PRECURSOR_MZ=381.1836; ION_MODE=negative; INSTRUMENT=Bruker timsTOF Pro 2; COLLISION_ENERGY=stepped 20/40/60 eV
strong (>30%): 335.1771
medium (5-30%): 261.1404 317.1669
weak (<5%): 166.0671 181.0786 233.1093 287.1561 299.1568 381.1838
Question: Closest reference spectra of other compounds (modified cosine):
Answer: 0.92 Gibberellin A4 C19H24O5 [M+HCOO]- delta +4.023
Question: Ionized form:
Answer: [M+HCOO]-
Question: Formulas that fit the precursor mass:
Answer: C18H25FN2O3 (+1.4 ppm), C15H30Cl2N4 (+1.9 ppm), C13H29ClN6S (-2.7 ppm), C14H24N8S (+2.8 ppm), C18H28N2O2S (-5.2 ppm); 30 CHNOPSFCl formulas within 10 ppm
Question: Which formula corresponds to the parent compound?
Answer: C18H25FN2O3
Question: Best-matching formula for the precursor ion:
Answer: C19H26FN2O5-
Question: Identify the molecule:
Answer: N-[(4-fluorophenyl)methyl]-2-[2-(4-hydroxyoxan-3-yl)pyrrolidin-1-yl]acetamide
Question: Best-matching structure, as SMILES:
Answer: O=C(CN1CCCC1C1COCCC1O)NCc1ccc(F)cc1
